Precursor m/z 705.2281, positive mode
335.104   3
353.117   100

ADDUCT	[2M+H]+
FORMULA	C16H20N2O5S
FRAGMENTS	353.117 C16H21N2O5S+
GROUPS	carboxylic acid; amide; sulfonamide; benzene ring; pyrrolidine
SMILES	O=C(O)c1ccc(S(=O)(=O)NCC(=O)N2CC3CCCC3C2)cc1
INSTRUMENT	Bruker timsTOF Pro 2
COLLISION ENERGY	40 eV
CCS	268.8
